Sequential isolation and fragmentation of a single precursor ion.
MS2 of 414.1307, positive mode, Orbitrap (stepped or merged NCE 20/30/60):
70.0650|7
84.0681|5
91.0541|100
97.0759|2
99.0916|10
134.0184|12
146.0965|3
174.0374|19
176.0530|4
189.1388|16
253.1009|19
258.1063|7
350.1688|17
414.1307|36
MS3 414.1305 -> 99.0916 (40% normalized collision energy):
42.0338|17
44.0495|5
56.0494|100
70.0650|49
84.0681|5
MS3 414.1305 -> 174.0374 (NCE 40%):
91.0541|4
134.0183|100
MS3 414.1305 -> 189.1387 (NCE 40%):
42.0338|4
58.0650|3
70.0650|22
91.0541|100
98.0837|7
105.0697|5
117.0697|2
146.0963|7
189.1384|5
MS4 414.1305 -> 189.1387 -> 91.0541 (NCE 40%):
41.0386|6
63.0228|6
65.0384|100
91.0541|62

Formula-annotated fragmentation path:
C21H24N3O2S2+ -(C16H13NO2S2)-> C5H11N2+
C21H24N3O2S2+ -(C11H16N2O2S)-> C10H8NS+
1. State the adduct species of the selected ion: [M+H]+
2. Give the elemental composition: C21H23N3O2S2
3. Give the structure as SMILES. O=S(=O)(Cc1ccccc1)N1CCN(Cc2nc(-c3ccccc3)cs2)CC1
